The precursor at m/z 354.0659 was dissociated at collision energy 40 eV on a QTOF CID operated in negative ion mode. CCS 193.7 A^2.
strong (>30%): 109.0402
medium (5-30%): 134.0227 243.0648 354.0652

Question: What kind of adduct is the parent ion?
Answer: [M-H]-
Question: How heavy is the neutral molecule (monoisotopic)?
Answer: 355.0724
Question: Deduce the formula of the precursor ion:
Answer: C18H13ClN3O3-
Question: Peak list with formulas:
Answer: 243.0648 C12H9N3O3-; 109.0402 C5H5N2O-
Question: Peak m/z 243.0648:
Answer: C12H9N3O3-
Question: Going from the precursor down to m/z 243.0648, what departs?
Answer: C6H4Cl
Question: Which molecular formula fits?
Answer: C18H14ClN3O3
Question: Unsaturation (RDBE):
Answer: 13
Question: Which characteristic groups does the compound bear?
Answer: amide; benzene ring; aryl chloride
Question: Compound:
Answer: N-[4-(2-chlorophenoxy)phenyl]-1-methyl-6-oxo-1,6-dihydropyridazine-3-carboxamide
Question: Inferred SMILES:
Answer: Cn1nc(C(=O)Nc2ccc(Oc3ccccc3Cl)cc2)ccc1=O
